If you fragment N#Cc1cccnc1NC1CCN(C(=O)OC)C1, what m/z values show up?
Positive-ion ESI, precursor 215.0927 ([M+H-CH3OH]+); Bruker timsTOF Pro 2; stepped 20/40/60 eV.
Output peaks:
mz | 76.0183 | 103.0293 | 132.0560 | 144.0559 | 158.0711 | 172.0870 | 187.0624 | 215.0930
Height | 11 | 41 | 13 | 48 | 10 | 13 | 12 | 100
ion | C5H2N+ | C6H3N2+ | C7H6N3+ | C8H6N3+ | C9H8N3+ | C10H10N3+ | C9H7N4O+ | C11H11N4O+
CCS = 146.8
